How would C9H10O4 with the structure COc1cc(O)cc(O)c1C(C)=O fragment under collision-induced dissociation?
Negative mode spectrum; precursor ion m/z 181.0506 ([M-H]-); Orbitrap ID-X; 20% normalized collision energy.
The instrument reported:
m=181.0498;h=100 <C9H9O4->,m=166.0264;h=42 <C8H6O4->,m=139.0393;h=3 <C7H7O3->
